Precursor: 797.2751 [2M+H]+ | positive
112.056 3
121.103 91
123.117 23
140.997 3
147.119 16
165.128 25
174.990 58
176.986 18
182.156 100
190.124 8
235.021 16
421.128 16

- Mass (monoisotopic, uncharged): 398.1334
- Provide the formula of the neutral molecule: C18H26N2O4S2
- Fragmentation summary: 235.021 C7H11N2O3S2+, 190.124 C12H16NO+, 182.156 C11H20NO+, 165.128 C11H17O+, 123.117 C9H15+
- Structure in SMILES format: CS(=O)(=O)c1ccc(CNC(=O)N2CC3(CCC3)C2C2CCOCC2)s1
- MS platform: Bruker timsTOF Pro 2
- Which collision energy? 60 eV
- Collision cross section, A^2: 263.3
